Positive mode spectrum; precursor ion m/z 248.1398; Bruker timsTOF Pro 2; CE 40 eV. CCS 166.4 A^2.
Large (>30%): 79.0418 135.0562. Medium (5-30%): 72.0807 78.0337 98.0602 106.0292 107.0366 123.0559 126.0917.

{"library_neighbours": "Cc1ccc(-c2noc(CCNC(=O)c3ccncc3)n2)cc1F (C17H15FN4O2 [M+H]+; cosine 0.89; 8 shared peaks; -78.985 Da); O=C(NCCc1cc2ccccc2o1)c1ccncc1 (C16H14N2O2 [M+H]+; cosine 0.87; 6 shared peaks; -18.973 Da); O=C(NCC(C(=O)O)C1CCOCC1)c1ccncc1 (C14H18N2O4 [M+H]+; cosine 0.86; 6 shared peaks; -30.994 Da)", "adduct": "[M+H]+", "neutral_mass": "247.1321", "formula": "C13H17N3O2", "fragments": "135.0562 C7H7N2O+; 126.0917 C7H12NO+; 123.0559 C6H7N2O+; 107.0366 C6H5NO+; 106.0292 C6H4NO+; 79.0418 C5H5N+; 78.0337 C5H4N+; 72.0807 C4H10N+", "smiles": "O=C(NCCC(=O)N1CCCC1)c1ccncc1"}
